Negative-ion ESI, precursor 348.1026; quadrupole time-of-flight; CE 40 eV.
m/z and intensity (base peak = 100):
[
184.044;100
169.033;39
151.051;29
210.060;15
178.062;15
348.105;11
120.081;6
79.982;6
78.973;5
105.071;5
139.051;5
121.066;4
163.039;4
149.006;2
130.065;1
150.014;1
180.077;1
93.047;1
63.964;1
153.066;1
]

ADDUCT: [M-H]-
PRECURSOR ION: C16H18N3O4S-
FRAGMENTS: 210.060 C10H12NO2S-, 184.044 C8H10NO2S-, 178.062 C8H8N3O2-, 169.033 C8H9O2S-, 151.051 C7H7N2O2-
FORMULA: C16H19N3O4S
GROUPS: ester; methoxy; sulfonamide; benzene ring; pyrazole
SMILES: O=C(OC)c1cc(C2CN(S(=O)(=O)c3ccccc3CC)C2)n[nH]1
NAME: methyl 3-[1-(2-ethylbenzenesulfonyl)azetidin-3-yl]-1H-pyrazole-5-carboxylate
